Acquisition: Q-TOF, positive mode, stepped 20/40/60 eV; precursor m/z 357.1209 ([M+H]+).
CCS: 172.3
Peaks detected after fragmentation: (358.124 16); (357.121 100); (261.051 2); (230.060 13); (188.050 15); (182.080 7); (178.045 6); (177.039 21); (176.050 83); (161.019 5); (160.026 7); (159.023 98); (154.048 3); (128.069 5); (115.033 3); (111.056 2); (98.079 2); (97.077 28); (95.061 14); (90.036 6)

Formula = C12H19F3N4O3S
Name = 3-(1,2-dimethyl-1H-imidazole-4-sulfonamido)-N-methyl-N-(3,3,3-trifluoropropyl)propanamide
Smiles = Cc1nc(S(=O)(=O)NCCC(=O)N(C)CCC(F)(F)F)cn1C
